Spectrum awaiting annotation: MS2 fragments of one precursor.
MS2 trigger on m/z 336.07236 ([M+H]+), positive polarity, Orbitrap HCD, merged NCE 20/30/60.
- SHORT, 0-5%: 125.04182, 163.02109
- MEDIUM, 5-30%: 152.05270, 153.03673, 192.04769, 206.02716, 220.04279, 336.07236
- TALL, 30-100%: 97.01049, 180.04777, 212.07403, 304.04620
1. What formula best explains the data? C16H17NO3S2
2. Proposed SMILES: c12sc(NC(=O)Cc3cccs3)c(C(=O)OC)c1CCCC2
